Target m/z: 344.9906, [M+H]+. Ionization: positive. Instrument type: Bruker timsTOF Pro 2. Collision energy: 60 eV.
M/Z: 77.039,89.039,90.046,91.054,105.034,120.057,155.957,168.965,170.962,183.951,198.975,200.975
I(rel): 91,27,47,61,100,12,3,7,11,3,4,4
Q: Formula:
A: C12H13BrN2O3S
Q: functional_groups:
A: methoxy, benzene ring, pyrazole, aryl bromide
Q: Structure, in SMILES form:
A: COc1cc(S(=O)(=O)n2ccc(C)n2)c(C)cc1Br
